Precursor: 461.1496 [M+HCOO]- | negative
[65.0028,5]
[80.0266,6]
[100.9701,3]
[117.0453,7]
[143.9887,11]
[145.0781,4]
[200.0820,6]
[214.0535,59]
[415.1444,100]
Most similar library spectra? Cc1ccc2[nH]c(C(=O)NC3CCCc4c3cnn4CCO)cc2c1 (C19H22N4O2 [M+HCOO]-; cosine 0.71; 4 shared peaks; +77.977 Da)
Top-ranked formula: C20H24N4O4S
Functional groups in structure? amide, sulfonamide, benzene ring, pyrrolidine, furan, imidazole
Inferred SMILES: CCn1c(CNC(=O)c2cc(S(=O)(=O)N3CCCC3)c(C)o2)nc2ccccc21
MS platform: Bruker timsTOF Pro 2
CE: 20/40/60 eV combined
CCS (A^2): 208.0
